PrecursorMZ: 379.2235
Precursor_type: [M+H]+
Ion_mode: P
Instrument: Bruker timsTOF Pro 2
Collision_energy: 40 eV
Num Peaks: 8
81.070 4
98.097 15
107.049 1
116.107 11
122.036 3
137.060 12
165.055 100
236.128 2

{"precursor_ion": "C20H31N2O5+", "fragments": "165.055 C9H9O3+; 137.060 C8H9O2+; 116.107 C6H14NO+; 98.097 C6H12N+; 81.070 C6H9+", "formula": "C20H30N2O5", "smiles": "C(C)(C)C(NC(=O)c1cc(OC)cc(OC)c1)C(=O)NC1CCCCC1O"}
